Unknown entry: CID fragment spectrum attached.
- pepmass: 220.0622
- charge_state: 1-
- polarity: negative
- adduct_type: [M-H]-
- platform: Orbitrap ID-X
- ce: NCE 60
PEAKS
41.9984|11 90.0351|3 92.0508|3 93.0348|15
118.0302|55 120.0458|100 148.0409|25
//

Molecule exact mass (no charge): 221.0688
Looking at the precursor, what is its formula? C11H10NO4-
Write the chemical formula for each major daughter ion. 148.0409 C8H6NO2-; 120.0458 C7H6NO-; 118.0302 C7H4NO-; 93.0348 C6H5O-; 92.0508 C6H6N-; 41.9984 CNO-
Fragment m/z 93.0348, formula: C6H5O-
Neutral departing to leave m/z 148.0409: C3H4O2
Peaks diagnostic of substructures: 41.9984 = cyanate
From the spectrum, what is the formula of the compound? C11H11NO4
Degree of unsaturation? 7
Functional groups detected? carboxylic acid, lactam, benzene ring
Proposed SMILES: C(CN1C(=O)COc2ccccc21)C(=O)O
